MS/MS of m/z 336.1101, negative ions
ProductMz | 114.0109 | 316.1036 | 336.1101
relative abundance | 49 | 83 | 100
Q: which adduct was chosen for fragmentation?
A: [M-H]-
Q: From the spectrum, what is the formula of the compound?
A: C14H19ClF3N3O
Q: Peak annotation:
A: 316.1036 C14H17ClF2N3O-
Q: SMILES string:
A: Cn1cc(Cl)cc1C(=O)NCC1CCCN(CC(F)(F)F)C1
Q: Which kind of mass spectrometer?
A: Bruker timsTOF Pro 2
Q: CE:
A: stepped 20/40/60 eV
Q: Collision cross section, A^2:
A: 179.5
